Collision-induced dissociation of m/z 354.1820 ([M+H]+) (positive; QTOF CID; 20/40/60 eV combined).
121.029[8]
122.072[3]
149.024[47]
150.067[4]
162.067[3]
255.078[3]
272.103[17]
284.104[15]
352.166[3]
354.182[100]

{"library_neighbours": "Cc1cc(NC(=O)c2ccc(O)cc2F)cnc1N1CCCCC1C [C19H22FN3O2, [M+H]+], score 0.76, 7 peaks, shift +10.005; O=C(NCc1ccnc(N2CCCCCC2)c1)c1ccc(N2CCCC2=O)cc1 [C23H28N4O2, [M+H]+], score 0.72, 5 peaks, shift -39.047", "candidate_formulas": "C13H29ClN5O2P (0.0 ppm), C17H24FN3O4 (-1.0 ppm), C20H23N3O3 (+2.2 ppm), C18H20FN7 (-4.8 ppm); 46 CHNOPSFCl formulas within 10 ppm", "formula": "C20H23N3O3", "smiles": "Cc1cc(NC(=O)c2ccc3c(c2)OCO3)cnc1N1CCCCC1C"}
